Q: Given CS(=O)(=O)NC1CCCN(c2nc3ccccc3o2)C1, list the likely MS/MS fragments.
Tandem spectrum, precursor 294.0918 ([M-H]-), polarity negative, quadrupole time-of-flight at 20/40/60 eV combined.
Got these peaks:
INTENSE: [132.0327 [C7H4N2O-] 216.1145 [C12H14N3O-] 294.0924 [C13H16N3O3S-]]
MODERATE: [78.9738 [HNO2S-] 93.9972 [CH4NO2S-] 133.0410 [C7H5N2O-]]
FAINT: [63.9634 [O2S-] 118.0299 [C7H4NO-]]
CCS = 172.8
